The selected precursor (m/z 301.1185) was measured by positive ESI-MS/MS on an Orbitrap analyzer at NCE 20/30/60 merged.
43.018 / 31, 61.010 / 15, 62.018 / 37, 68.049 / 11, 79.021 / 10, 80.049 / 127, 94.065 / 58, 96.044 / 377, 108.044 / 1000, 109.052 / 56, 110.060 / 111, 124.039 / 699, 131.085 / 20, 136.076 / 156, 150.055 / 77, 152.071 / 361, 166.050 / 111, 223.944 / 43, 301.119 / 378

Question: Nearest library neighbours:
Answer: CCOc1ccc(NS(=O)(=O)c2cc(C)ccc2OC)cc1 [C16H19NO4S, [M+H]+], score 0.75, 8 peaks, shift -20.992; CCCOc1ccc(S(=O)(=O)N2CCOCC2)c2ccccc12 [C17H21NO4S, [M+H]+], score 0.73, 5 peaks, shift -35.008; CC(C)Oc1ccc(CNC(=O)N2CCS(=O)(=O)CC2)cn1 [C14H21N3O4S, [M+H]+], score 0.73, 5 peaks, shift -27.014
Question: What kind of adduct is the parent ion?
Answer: [M+H]+
Question: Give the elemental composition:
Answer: C16H16N2O4
Question: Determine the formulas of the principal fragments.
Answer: 152.071 C8H10NO2+; 136.076 C8H10NO+; 124.039 C6H6NO2+; 108.044 C6H6NO+; 96.044 C5H6NO+
Question: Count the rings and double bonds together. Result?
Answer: 10
Question: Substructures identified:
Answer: amide; phenol; benzene ring
Question: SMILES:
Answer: CC(=O)Nc1ccc(Oc2ccc(NC(C)=O)cc2O)cc1
